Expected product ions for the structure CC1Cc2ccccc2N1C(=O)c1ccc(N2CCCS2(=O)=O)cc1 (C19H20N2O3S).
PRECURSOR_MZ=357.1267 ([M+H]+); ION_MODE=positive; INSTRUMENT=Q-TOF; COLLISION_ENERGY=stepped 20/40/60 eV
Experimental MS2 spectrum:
**dominant** 132.0449 [C8H6NO+], 224.0382 [C10H10NO3S+], 357.1280 [C19H21N2O3S+]
**intermediate** 104.0498 [C7H6N+], 226.0350
**minor** 77.0388 [C6H5+], 78.0337, 117.0580 [C8H7N+], 160.0764 [C10H10NO+]
